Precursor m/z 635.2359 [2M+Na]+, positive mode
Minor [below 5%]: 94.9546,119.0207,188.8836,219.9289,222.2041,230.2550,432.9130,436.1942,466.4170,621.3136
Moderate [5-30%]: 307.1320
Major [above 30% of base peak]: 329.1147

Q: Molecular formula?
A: C15H19ClN4O
Q: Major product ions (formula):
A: 119.0207 C4H4N2NaO+
Q: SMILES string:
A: CN(C)CCN(Cc1ccc(Cl)cc1)C(=O)c1cc[nH]n1
Q: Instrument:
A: Bruker timsTOF Pro 2
Q: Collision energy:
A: 20 eV
Q: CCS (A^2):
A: 244.2
